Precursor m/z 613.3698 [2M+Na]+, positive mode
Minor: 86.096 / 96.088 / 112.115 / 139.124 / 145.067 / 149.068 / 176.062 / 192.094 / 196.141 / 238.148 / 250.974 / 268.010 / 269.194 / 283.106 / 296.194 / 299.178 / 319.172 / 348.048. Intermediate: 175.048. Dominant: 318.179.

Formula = C15H25N3O3
Smiles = C1C(NC(=O)NCc2nc(C)c(C)o2)C(C)(C)OC1(C)C
Name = 3-[(4,5-dimethyl-1,3-oxazol-2-yl)methyl]-1-(2,2,5,5-tetramethyloxolan-3-yl)urea
Instrument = Bruker timsTOF Pro 2
Collision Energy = 60 eV
Ccs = 253.5
